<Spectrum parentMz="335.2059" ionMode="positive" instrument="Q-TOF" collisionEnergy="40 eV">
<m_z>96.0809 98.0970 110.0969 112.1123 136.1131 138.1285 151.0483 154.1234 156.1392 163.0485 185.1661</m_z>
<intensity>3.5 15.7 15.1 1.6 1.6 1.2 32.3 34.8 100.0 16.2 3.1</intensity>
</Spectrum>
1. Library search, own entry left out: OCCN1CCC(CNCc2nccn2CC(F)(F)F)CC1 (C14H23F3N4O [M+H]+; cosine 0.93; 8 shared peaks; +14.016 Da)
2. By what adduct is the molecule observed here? [M+H]+
3. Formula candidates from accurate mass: C17H29ClF2N2 (-0.3 ppm), C15H25F3N4O (+1.7 ppm), C13H22N10O (+2.4 ppm), C11H27N8O2P (-2.5 ppm), C15H31ClN4S (+8.5 ppm); 21 CHNOPSFCl formulas within 10 ppm
4. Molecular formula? C15H25F3N4O
5. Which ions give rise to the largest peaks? 185.1661 C10H21N2O+, 163.0485 C6H6F3N2+, 156.1392 C9H18NO+, 154.1234 C9H16NO+, 151.0483 C5H6F3N2+, 110.0969 C7H12N+, 98.0970 C6H12N+, 96.0809 C6H10N+
6. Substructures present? alcohol; secondary amine; tertiary amine; piperidine; imidazole; trifluoromethyl
7. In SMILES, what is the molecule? CC(O)CN1CCC(CNCc2nccn2CC(F)(F)F)CC1
